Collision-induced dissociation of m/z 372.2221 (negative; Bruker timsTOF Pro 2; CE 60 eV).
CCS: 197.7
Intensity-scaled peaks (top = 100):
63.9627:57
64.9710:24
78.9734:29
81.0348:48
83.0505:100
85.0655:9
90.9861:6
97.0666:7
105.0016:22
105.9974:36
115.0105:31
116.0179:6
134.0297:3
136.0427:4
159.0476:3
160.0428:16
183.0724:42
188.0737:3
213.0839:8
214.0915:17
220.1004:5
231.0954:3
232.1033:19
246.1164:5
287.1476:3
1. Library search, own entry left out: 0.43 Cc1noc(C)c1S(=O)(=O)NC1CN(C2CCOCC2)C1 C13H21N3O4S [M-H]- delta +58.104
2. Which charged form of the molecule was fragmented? [M-H]-
3. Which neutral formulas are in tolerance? C20H31N5S (-1.7 ppm), C19H35NO4S (+1.9 ppm), C11H32ClN9O3 (-6.1 ppm), C19H32FNO5 (+7.8 ppm); 29 CHNOPSFCl formulas within 10 ppm
4. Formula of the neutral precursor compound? C19H35NO4S
5. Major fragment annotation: 183.0724 C9H13NOS-, 105.9974 C2H4NO2S-, 83.0505 C5H7O-, 81.0348 C5H5O-, 63.9627 O2S-
6. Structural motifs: sulfonamide
7. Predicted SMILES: CC(COC1CCCC1)CS(=O)(=O)NC1CCOC2(CCCCC2)C1
